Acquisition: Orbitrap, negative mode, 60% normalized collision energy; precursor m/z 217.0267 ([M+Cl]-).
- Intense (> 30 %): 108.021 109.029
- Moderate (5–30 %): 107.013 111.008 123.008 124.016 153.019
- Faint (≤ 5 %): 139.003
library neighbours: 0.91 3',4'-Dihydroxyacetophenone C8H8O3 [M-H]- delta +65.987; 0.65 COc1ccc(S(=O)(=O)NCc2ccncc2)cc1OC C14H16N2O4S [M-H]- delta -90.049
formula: C9H10O4
precursor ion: C9H10ClO4-
fragments: 153.019 C7H5O4-, 124.016 C6H4O3-, 123.008 C6H3O3-, 109.029 C6H5O2-, 108.021 C6H4O2-
class: Benzenoids > Benzene and substituted derivatives > Benzoic acids and derivatives
name: Ethyl 3,4-dihydroxybenzoate
smiles: CCOC(=O)c1ccc(O)c(O)c1
